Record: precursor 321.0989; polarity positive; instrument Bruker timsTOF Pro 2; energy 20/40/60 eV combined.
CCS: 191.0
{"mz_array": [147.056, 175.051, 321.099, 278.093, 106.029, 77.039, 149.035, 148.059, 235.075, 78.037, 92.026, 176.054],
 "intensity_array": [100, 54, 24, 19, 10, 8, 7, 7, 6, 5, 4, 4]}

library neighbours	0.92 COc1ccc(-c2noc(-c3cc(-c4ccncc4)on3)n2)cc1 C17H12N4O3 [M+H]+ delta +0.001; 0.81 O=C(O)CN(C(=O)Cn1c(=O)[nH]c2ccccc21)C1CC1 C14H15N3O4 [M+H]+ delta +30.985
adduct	[M+H]+
formula	C17H12N4O3
smiles	COc1ccc(-c2noc(-c3cc(-c4cccnc4)on3)n2)cc1
